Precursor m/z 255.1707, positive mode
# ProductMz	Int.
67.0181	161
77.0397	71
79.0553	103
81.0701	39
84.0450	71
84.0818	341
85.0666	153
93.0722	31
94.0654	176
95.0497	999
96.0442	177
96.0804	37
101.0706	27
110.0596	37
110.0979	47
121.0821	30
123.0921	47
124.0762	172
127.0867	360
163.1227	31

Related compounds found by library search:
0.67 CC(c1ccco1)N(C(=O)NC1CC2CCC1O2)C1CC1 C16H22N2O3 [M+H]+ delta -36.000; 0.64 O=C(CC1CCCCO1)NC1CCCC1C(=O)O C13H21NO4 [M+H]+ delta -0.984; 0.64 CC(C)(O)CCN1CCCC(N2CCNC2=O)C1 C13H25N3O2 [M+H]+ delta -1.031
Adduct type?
[M+H]+
Which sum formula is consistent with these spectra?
C13H22N2O3
Q: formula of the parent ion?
C13H23N2O3+
Fragment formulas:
127.0867 C6H11N2O+, 124.0762 C7H10NO+, 96.0442 C5H6NO+, 95.0497 C6H7O+, 94.0654 C6H8N+, 85.0666 C5H9O+, 84.0818 C5H10N+, 67.0181 C4H3O+
Top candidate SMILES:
COC1(CC(=O)N2CCCNC(=O)C2C)CCC1
Name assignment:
4-[2-(1-methoxycyclobutyl)acetyl]-3-methyl-1,4-diazepan-2-one
Instrument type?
Bruker timsTOF Pro 2
Energy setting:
60 eV
CCS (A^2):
153.7
